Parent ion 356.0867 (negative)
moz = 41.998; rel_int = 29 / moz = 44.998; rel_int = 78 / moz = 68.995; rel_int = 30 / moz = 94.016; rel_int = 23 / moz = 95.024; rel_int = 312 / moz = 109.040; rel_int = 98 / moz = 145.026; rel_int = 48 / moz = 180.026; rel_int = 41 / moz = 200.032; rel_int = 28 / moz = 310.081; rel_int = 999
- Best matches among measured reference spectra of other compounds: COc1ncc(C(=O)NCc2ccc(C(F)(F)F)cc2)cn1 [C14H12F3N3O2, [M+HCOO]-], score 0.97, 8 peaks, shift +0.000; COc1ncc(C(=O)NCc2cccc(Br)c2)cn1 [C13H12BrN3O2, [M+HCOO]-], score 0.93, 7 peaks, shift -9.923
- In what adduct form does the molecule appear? [M+HCOO]-
- Candidate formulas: C14H12F3N3O2 (+1.1 ppm), C16H16ClF2NO (-1.1 ppm), C9H10FN9O3 (-1.8 ppm), C9H15F6N3S (-1.9 ppm), C19H15ClFN (+2.5 ppm); 27 CHNOPSFCl formulas within 5 ppm
- Give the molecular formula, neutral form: C14H12F3N3O2
- Which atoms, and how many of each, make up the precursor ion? C15H13F3N3O4-
- Which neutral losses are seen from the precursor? CH2O2 (formic acid from the adduct) to 310.081
- Structural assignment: C(F)(F)(F)c1ccccc1CNC(=O)c1cnc(OC)nc1
- Best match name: 2-METHOXY-N-{[2-(TRIFLUOROMETHYL)PHENYL]METHYL}PYRIMIDINE-5-CARBOXAMIDE
- MS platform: Orbitrap ID-X
- Which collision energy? NCE 15/20/60 merged
